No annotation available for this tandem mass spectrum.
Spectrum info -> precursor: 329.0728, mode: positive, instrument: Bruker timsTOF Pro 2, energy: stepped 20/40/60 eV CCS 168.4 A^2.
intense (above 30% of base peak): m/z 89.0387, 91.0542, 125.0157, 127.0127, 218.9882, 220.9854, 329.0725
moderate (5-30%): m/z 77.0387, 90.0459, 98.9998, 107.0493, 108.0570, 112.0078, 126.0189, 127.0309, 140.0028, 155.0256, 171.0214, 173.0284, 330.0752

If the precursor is [M+H]+, then M = 329.0728 - 1.0073 = 328.0655 Da.
Mass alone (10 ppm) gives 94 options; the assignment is C14H17ClN2O3S, error +2.1 ppm, RDBE 7.
Candidate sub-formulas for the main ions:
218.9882 C8H8ClO3S+, loss of C6H10N2
140.0028 C7H5ClO+, loss of C7H13N2O2S
127.0309 C7H8Cl+, loss of C7H10N2O3S
125.0157 C7H6Cl+, loss of C7H12N2O3S; chlorobenzyl
91.0542 C7H7+, loss of C7H11ClN2O3S
89.0387 C7H5+, loss of C7H13ClN2O3S
77.0387 C6H5+, loss of C8H13ClN2O3S; phenyl
Fragment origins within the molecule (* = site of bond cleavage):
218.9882 *S(=O)(=O)c1cc(Cl)c(C)cc1OC
127.0309 *c1cc(C)c(Cl)cc1*
125.0157 *c1cc(C)c(Cl)cc1*
Result: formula C14H17ClN2O3S, SMILES COc1cc(C)c(Cl)cc1S(=O)(=O)n1ccnc1C(C)C
